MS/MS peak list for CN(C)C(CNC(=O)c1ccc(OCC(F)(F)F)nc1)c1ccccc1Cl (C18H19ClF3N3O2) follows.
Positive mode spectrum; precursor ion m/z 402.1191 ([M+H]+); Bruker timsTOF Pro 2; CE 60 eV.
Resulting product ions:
| m/z | rel. int. | ion |
|---|---|---|
| 204.0279 | 100 | C8H5F3NO2+ |
| 176.0328 | 39 | C7H5F3NO+ |
| 93.0220 | 30 |  |
| 136.0382 | 16 | C7H6NO2+ |
| 95.0143 | 5 |  |
| 101.0206 | 5 | C2H4F3O+ |
| 149.0219 | 4 |  |
| 107.0376 | 4 |  |
| 128.0316 | 3 |  |
| 148.0377 | 3 | C6H5F3N+ |
| 121.0270 | 2 |  |
CCS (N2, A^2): 196.0
